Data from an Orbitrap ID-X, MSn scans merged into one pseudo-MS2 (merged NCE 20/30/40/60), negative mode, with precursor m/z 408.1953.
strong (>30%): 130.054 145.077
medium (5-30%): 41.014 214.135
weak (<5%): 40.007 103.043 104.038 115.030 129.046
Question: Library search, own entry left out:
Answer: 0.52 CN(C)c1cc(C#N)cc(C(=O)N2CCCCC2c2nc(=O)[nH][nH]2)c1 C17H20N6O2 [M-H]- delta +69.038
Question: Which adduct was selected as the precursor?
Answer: [M-H]-
Question: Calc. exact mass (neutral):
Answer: 409.2026
Question: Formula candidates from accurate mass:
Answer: C21H24FN7O (-0.1 ppm), C17H29F2N3O6 (+0.3 ppm), C13H31N9O2S2 (-4.0 ppm), C17H32ClF4NO3 (+4.6 ppm); 43 CHNOPSFCl formulas within 5 ppm
Question: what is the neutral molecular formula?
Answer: C21H24FN7O
Question: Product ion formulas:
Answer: 145.077 C9H9N2-, 41.014 CHN2-
Question: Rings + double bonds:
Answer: 13
Question: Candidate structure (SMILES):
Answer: CCc1cccc(-n2nnnc2N2CCN(C(=O)Nc3ccc(C)c(F)c3)CC2)c1
Question: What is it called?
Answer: 4-[1-(3-ETHYLPHENYL)-1H-1,2,3,4-TETRAZOL-5-YL]-N-(3-FLUORO-4-METHYLPHENYL)PIPERAZINE-1-CARBOXAMIDE
